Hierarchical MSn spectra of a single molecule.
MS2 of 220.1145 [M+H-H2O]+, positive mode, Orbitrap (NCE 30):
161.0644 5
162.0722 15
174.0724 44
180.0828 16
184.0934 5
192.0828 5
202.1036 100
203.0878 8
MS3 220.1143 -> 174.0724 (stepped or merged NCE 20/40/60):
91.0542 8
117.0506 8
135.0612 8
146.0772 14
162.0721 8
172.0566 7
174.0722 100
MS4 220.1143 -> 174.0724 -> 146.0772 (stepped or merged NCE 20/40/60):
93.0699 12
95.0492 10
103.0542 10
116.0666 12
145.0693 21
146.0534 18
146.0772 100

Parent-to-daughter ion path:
C11H15BNO3+ -(C2H6O)-> C9H9BNO2+ -(CO)-> C8H9BNO+
Q: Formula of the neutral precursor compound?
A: C11H16BNO4
Q: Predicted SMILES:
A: NCC1OB(O)c2c(OCCCO)cccc21
Q: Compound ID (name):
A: Epetraborole
